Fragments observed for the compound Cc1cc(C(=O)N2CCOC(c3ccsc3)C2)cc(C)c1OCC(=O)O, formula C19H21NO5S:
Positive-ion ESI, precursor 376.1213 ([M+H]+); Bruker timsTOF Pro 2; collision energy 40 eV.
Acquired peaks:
strong (>30%): 149.0609 [C9H9O2+] 207.0663 [C11H11O4+]
medium (5-30%): 148.0528 [C9H8O2+]
weak (<5%): 110.9907 [C5H3OS+] 120.0577 [C8H8O+] 121.0657 [C8H9O+] 137.0604 [C8H9O2+] 198.0504 213.0739 243.0852
CCS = 189.7
